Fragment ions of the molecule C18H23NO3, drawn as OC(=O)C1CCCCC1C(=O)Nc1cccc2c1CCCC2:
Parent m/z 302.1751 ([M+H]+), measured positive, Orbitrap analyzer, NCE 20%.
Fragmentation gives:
Intense (above 30% of base peak): 148.112 [C10H14N+]	284.165 [C18H22NO2+]
Moderate (5-30%): 155.070 [C8H11O3+]	256.170 [C17H22NO+]	302.175 [C18H24NO3+]
Faint (below 5%): 109.065 [C7H9O+]	127.075 [C7H11O2+]	174.091 [C11H12NO+]
